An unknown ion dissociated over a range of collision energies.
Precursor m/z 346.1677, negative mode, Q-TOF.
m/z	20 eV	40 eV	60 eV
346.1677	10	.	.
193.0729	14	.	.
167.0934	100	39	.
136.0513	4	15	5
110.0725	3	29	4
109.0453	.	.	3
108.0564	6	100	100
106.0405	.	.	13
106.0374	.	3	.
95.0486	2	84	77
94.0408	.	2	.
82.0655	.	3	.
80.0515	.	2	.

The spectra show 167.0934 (C7H11N4O-) as the strongest signal at low energy, with 108.0564 (C5H6N3-) taking its place at high energy.
Q: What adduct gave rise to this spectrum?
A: [M-H]-
Q: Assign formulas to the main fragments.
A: 193.0729 C8H9N4O2-; 167.0934 C7H11N4O-; 136.0513 C6H6N3O-; 110.0725 C5H8N3-; 108.0564 C5H6N3-; 106.0405 C5H4N3-
Q: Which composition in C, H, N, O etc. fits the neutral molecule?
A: C17H22FN5O2
Q: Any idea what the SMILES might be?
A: CNC(=O)Cn1nc(NC(=O)NC(C)c2ccc(C)c(F)c2)cc1C
